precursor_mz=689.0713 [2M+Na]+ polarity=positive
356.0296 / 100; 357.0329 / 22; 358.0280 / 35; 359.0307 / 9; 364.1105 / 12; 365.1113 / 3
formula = C16H12ClNO5
fragments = 356.0296 C16H12ClNNaO5+
instrument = Bruker timsTOF Pro 2
collision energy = 40 eV
ccs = 249.7
